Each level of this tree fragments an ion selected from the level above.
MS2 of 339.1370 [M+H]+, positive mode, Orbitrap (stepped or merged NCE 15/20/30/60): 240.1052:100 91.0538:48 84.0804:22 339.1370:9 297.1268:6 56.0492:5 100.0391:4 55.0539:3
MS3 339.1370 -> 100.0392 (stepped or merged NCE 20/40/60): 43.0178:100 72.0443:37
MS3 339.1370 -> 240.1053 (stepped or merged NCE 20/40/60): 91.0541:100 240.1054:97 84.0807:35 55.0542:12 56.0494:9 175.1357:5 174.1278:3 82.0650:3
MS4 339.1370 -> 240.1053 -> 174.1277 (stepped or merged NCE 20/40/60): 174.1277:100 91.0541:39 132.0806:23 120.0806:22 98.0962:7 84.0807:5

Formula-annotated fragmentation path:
C16H23N2O4S+ -(C12H17NO2S)-> C4H6NO2+
C16H23N2O4S+ -(C4H5NO2)-> C12H18NO2S+
1. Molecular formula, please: C16H22N2O4S
2. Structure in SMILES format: CC(=O)NCC(=O)N1CCC(S(=O)(=O)Cc2ccccc2)CC1
